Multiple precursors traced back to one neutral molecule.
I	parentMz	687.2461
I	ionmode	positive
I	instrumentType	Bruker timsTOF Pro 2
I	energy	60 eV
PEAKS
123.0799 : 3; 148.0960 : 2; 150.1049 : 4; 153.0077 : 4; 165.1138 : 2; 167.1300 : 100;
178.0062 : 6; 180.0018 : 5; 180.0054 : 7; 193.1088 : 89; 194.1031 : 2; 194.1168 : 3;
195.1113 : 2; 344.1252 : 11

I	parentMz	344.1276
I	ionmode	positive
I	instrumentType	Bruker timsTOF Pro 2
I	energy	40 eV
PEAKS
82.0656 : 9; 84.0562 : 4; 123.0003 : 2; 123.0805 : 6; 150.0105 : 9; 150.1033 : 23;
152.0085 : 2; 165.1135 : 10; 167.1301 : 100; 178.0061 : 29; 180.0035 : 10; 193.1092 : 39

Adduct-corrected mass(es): 343.1194 from 687.2461 as [2M+H]+; 343.1203 from 344.1276 as [M+H]+.
So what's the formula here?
C17H18ClN5O
Which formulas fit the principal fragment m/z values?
from the [M+H]+ precursor, 193.1092 C9H13N4O+, 178.0061 C9H5ClNO+, 167.1301 C8H15N4+, 165.1135 C8H13N4+, 150.1033 C8H12N3+
SMILES:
Cn1cnnc1C1CCN(C(=O)c2[nH]c3ccccc3c2Cl)CC1
Which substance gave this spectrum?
3-chloro-2-[4-(4-methyl-4H-1,2,4-triazol-3-yl)piperidine-1-carbonyl]-1H-indole
